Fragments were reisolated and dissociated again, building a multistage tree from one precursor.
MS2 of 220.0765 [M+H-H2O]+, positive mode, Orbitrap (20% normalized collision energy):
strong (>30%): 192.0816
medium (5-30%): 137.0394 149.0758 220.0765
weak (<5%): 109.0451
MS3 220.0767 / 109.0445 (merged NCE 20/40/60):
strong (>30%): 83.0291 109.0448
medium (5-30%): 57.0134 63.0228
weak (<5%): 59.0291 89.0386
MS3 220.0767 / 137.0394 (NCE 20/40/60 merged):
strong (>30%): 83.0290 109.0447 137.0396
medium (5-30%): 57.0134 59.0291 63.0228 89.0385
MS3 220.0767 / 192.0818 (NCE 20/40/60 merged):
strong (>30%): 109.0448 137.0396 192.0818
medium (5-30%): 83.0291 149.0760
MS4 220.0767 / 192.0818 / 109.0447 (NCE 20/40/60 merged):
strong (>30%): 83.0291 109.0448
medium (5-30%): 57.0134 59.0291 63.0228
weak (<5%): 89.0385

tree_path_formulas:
C12H11FNO2+, minus C5H5NO2 gives C7H6F+
C12H11FNO2+, minus C4H5NO gives C8H6FO+
C12H11FNO2+, minus CO gives C11H11FNO+, minus C4H5NO gives C7H6F+
1. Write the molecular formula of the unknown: C12H12FNO3
2. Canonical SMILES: Cc1ccc(F)c(C(=O)NC2(C(=O)O)CC2)c1
